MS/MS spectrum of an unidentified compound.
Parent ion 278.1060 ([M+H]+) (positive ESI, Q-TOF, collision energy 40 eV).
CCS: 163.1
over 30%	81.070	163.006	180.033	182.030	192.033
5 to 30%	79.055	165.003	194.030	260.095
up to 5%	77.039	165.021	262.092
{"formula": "C14H16ClN3O", "groups": "alcohol, aniline nitrogen, pyridine, aryl chloride", "smiles": "OC1CCCC1CNc1ccc2cc(Cl)cnc2n1"}
